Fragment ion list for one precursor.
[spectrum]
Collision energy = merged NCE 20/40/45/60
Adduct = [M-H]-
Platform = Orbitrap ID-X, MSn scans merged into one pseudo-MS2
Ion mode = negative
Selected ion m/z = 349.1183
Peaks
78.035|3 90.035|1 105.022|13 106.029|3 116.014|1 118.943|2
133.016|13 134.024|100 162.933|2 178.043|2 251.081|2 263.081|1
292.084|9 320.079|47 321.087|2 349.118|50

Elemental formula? C20H18N2O4. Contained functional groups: phenol; benzene ring; pyrimidine. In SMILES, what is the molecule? CCOc1cccc(-c2nc3c(c(=O)[nH]2)Cc2cccc(C)c2O3)c1O.
